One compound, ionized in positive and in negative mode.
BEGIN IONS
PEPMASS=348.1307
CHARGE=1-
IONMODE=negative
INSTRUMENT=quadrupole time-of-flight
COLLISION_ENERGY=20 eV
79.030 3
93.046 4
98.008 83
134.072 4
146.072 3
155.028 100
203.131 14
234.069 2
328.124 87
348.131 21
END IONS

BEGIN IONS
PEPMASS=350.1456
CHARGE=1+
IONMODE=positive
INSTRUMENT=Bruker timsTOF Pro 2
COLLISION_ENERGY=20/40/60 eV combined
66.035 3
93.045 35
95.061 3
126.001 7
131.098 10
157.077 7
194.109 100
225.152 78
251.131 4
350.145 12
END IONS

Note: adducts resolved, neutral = 349.1380 from 348.1307 as [M-H]-, 349.1383 from 350.1456 as [M+H]+.
Neutral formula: C16H20FN5OS. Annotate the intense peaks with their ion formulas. from the [M+H]+ precursor, 225.152 C11H18FN4+, 194.109 C10H13FN3+, 131.098 C6H12FN2+, 126.001 C5H4NOS+, 93.045 C5H5N2+. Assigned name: 3-{[(2S,4S)-4-fluoro-1-[(pyrimidin-5-yl)methyl]pyrrolidin-2-yl]methyl}-3-methyl-1-(thiophen-3-yl)urea. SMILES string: CN(CC1CC(F)CN1Cc1cncnc1)C(=O)Nc1ccsc1.
